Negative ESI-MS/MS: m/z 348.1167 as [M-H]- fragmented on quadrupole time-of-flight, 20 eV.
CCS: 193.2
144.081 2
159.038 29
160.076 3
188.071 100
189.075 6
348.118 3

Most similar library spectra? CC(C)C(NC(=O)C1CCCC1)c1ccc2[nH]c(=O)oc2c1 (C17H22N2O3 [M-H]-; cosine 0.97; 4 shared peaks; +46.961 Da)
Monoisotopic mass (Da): 349.1238
Formulas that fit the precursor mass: C17H17F2N3O3 (+0.5 ppm), C22H20ClNO (+1.8 ppm), C15H14F3N7 (-6.6 ppm), C12H15F4N7O (-9.9 ppm); 78 CHNOPSFCl formulas within 10 ppm
What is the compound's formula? C17H17F2N3O3
MS2 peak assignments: 188.071 C11H10NO2-, 159.038 C6H5F2N2O-
Anyone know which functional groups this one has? alcohol; urea; benzene ring; pyridine
What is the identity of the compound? rac-1-[6-(difluoromethoxy)pyridin-3-yl]-3-[(1R,2S)-2-hydroxy-1,2,3,4-tetrahydronaphthalen-1-yl]urea
Predicted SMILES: C1CC(O)C(NC(=O)Nc2ccc(OC(F)F)nc2)c2ccccc21
